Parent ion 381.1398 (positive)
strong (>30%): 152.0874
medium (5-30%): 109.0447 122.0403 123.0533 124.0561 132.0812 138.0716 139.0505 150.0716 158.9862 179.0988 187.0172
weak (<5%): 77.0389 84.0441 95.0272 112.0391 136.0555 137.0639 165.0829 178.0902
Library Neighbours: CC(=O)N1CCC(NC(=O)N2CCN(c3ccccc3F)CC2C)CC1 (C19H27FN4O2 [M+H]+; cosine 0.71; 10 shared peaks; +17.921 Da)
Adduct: [M+H]+
Neutral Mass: 380.1318
Candidate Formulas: C17H21FN4O3S (+1.8 ppm), C12H22ClFN8OS (+4.0 ppm), C20H26ClO3P (+4.5 ppm); 129 CHNOPSFCl formulas within 10 ppm
Formula: C17H21FN4O3S
Precursor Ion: C17H22FN4O3S+
Fragments: 187.0172 C6H7N2O3S+; 158.9862 C4H3N2O3S+; 152.0874 C9H11FN+; 150.0716 C9H9FN+; 138.0716 C8H9FN+; 124.0561 C7H7FN+; 122.0403 C7H5FN+; 109.0447 C7H6F+
Smiles: CC1CN(S(=O)(=O)c2cnn3c2OCCC3)CCN1c1ccccc1F
Instrument: Bruker timsTOF Pro 2
Collision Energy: 60 eV
Ccs: 184.6
